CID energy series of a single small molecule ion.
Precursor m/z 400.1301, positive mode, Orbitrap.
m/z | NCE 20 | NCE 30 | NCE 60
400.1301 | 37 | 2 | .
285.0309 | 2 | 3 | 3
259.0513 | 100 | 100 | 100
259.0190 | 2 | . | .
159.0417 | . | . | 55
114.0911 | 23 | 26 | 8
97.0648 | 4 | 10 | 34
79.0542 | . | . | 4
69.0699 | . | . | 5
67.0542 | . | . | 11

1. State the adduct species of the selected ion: [M+H]+
2. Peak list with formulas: 259.0513 C11H10F3N2S+, 159.0417 C8H6F3+, 114.0911 C6H12NO+, 97.0648 C6H9O+, 67.0542 C5H7+
3. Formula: C18H20F3N3O2S
4. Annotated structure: NC(C(=O)Nc1ncc(Cc2ccc(C(F)(F)F)cc2)s1)C1CCOCC1
